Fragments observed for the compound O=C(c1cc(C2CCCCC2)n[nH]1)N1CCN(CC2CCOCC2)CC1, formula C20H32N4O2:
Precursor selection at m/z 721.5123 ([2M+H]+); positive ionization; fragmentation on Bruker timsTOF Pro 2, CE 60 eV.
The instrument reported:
[361.2601, 100%] = C20H33N4O2+
[318.2175, 17%] = C18H28N3O2+
[220.1431, 4%] = C12H18N3O+
